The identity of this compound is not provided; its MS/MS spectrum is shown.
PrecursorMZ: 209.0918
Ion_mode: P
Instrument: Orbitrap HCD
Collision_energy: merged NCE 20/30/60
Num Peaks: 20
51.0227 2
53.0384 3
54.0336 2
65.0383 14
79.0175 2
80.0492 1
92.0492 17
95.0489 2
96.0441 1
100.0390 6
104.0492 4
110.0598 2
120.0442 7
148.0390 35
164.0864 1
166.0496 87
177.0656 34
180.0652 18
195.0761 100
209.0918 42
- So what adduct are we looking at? [M+H]+
- Determine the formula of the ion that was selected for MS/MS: C10H13N2O3+
- Which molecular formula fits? C10H12N2O3
- From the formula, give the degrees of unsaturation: 6
- What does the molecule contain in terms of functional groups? ester, methoxy, secondary amine, pyridine
- SMILES: COC(=O)c1c[nH]c2c(c1=O)CNCC2
